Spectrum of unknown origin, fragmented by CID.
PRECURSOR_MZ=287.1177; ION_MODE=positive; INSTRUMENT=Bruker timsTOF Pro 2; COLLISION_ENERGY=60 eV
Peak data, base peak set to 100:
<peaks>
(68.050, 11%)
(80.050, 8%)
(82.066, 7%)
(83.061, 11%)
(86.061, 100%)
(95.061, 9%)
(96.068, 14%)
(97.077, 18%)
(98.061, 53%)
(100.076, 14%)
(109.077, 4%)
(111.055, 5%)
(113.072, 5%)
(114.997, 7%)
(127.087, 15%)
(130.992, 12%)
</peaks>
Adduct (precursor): [M+H]+. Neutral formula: C11H18N4O3S. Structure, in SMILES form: CCn1nccc1S(=O)(=O)N1CCOC2CNCC21. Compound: 5-[(4aR,7aS)-octahydropyrrolo[3,4-b][1,4]oxazine-4-sulfonyl]-1-ethyl-1H-pyrazole.
